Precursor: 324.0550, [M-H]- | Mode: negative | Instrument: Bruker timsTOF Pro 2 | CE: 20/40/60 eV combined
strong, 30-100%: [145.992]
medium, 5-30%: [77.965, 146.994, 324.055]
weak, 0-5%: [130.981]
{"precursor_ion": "C14H14NO6S-", "fragments": "145.992 C4H4NO3S-, 130.981 C4H3O3S-, 77.965 NO2S-", "formula": "C14H15NO6S", "groups": "carboxylic acid; methoxy; sulfonamide; benzene ring; furan", "smiles": "COc1ccc(C(CC(=O)O)NS(=O)(=O)c2ccoc2)cc1"}
